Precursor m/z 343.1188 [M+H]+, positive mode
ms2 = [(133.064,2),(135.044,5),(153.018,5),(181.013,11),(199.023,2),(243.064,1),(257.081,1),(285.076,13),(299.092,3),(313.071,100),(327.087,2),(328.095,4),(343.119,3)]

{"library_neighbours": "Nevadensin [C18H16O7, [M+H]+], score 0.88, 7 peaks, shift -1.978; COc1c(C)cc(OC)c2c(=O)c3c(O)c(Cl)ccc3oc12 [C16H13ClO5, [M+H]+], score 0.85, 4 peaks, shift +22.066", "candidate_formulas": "C16H19FO7 (+0.1 ppm), C14H21F3O4S (+0.8 ppm), C19H18O6 (+3.5 ppm); 40 CHNOPSFCl formulas within 5 ppm", "formula": "C19H18O6", "precursor_ion": "C19H19O6+", "fragments": "328.095 C18H16O6+; 313.071 C17H13O6+; 285.076 C16H13O5+; 153.018 C7H5O4+", "rdbe": "11", "class": "Flavonoids / O-methylated flavonoids", "np_class": "Shikimates and Phenylpropanoids; Flavonoids", "smiles": "COc1ccc(-c2cc(=O)c3c(OC)cc(OC)c(OC)c3o2)cc1", "name": "6-Demethoxytangeretin", "instrument": "Orbitrap ID-X", "collision_energy": "45% (normalized)"}
